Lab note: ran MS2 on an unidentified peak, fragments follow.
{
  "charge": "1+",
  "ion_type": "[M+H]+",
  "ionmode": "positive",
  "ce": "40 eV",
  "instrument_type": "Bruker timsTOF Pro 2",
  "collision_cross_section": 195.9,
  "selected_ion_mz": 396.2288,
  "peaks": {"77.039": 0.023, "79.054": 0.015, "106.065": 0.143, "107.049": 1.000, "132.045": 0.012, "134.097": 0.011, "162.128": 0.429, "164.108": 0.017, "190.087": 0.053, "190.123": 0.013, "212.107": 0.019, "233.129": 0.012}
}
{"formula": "C23H29N3O3", "smiles": "CCN(CC)C(=O)C(NC(=O)N(Cc1cccc(O)c1)C1CC1)c1ccccc1", "name": "2-({cyclopropyl[(3-hydroxyphenyl)methyl]carbamoyl}amino)-N,N-diethyl-2-phenylacetamide"}
